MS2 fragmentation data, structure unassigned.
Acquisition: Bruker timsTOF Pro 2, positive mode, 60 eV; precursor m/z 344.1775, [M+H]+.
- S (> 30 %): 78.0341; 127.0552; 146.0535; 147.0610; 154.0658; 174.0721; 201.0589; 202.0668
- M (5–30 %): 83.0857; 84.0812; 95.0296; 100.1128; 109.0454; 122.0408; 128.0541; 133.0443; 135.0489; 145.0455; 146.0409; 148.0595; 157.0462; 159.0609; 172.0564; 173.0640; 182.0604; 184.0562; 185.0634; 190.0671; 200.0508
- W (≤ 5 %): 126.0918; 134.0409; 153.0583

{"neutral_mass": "343.1696", "precursor_ion": "C19H23FN3O2+", "fragments": "202.0668 C12H9FNO+, 201.0589 C12H8FNO+, 185.0634 C12H8FN+, 184.0562 C12H7FN+, 174.0721 C11H9FN+, 173.0640 C11H8FN+, 172.0564 C11H7FN+, 78.0341 C5H4N+", "diagnostic_ions": "109.0454 = fluorobenzyl", "formula": "C19H22FN3O2", "rdbe": "10", "groups": "urea, benzene ring, pyridine, piperidine, aryl fluoride", "smiles": "CC1CCN(C(=O)NCc2cccnc2Oc2cccc(F)c2)CC1"}
